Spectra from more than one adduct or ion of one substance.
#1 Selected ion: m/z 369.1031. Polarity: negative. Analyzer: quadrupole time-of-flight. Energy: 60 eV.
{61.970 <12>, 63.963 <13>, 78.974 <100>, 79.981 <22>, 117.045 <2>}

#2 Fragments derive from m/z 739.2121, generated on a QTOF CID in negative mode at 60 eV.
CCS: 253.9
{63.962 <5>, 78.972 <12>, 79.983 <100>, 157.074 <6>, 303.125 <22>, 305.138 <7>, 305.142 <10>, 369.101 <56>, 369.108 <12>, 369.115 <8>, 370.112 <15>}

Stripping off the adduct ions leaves 370.1104 from 369.1031 as [M-H]-; 370.1097 from 739.2121 as [2M-H]-.
{"formula": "C18H18N4O3S", "fragments": "from the [2M-H]- precursor, 79.983 H2NO2S-, 78.972 HNO2S-, 63.962 O2S-", "smiles": "NS(=O)(=O)Cc1ccc(NC(=O)c2cnn(Cc3ccccc3)c2)cc1", "name": "1-benzyl-N-[4-(sulfamoylmethyl)phenyl]-1H-pyrazole-4-carboxamide"}
